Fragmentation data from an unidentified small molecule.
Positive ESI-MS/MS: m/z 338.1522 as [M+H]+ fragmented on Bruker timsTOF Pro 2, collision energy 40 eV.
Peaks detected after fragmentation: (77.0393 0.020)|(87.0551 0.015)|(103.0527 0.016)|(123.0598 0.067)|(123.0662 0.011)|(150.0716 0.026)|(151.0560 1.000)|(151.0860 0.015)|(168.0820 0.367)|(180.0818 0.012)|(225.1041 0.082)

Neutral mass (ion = [M+H]+): 338.1522 - 1.0073 = 337.1449 Da.
Candidates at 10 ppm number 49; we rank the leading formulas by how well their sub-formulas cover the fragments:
C10H24N7O2PS -0.2 ppm, 100%
C16H20FN3O4 +3.4 ppm, 100%
C14H17F2N7O -4.0 ppm, 100%
C11H18F3N7O2 -7.4 ppm, 100%
C9H17F2N9O3 +8.0 ppm, 100%
The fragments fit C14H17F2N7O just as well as C16H20FN3O4, but the true formula is C16H20FN3O4 (+3.4 ppm, RDBE 8).
How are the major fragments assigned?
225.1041 C11H14FN2O2+, loss of C5H7NO2
168.0820 C9H11FNO+, loss of C7H10N2O3
151.0560 C9H8FO+, loss of C7H13N3O3
123.0598 C8H8F+, loss of C8H13N3O4
Hence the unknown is O=C(CNC(=O)NC1CC1)NCCc1cc(F)cc2c1OCOC2, corresponding to C16H20FN3O4.
